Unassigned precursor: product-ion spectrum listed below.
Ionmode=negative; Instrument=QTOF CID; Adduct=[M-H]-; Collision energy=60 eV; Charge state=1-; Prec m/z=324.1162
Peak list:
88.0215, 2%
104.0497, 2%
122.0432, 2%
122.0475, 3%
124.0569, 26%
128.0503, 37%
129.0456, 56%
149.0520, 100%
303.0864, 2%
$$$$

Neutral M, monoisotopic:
325.1227
What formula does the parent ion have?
C18H15FN3O2-
Annotated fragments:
149.0520 C8H6FN2-, 129.0456 C8H5N2-, 128.0503 C9H6N-, 124.0569 C7H7FN-
Identify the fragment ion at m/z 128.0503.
C9H6N-
What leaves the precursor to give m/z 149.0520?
C10H9NO2
Q: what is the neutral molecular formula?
C18H16FN3O2
Index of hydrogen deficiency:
12
Groups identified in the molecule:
amide, benzene ring, indole, aryl fluoride
Structural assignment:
Cc1c(F)cc(C(N)=O)cc1NC(=O)Cc1c[nH]c2ccccc12
